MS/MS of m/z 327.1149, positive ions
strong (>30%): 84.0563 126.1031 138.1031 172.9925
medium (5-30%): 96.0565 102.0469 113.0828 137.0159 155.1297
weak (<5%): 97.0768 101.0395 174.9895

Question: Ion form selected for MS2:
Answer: [M+H]+
Question: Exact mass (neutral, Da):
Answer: 326.1065
Question: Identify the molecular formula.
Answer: C15H20Cl2N4
Question: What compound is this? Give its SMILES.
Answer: CCCn1c(C)nnc1CNC(C)c1ccc(Cl)cc1Cl
Question: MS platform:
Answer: Bruker timsTOF Pro 2
Question: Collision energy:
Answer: 40 eV
Question: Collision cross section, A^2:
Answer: 171.2
